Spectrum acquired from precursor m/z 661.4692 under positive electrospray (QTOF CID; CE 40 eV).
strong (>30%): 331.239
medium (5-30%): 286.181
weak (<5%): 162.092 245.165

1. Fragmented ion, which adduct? [2M+H]+
2. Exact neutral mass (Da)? 330.2307
3. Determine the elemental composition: C20H30N2O2
4. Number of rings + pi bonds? 7
5. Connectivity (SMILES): CN(C)Cc1ccc(C(=O)N2CCC(OC3CCCC3)CC2)cc1
6. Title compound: ({4-[4-(cyclopentyloxy)piperidine-1-carbonyl]phenyl}methyl)dimethylamine
